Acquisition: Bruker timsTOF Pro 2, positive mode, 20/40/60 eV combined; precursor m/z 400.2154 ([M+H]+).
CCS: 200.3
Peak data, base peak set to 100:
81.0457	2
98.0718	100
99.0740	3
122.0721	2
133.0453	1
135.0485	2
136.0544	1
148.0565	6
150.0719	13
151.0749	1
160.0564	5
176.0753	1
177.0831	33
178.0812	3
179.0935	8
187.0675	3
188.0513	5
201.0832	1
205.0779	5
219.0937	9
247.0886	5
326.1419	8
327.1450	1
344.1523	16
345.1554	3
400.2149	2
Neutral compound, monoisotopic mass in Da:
399.2071
Formula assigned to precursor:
C21H27FN5O2+
Fragment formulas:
344.1523 C17H19FN5O2+, 177.0831 C10H10FN2+, 98.0718 C4H8N3+
Ion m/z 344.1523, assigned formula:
C17H19FN5O2+
What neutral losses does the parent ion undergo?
C4H8 (butene) to 344.1523
Provide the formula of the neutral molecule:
C21H26FN5O2
Hydrogen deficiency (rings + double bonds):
11
Functional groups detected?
amide, benzene ring, indole, pyrazole, aryl fluoride
Which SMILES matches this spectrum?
CC(=O)NC(Cc1c[nH]c2cc(F)ccc12)C(=O)Nc1cc(C)nn1C(C)(C)C
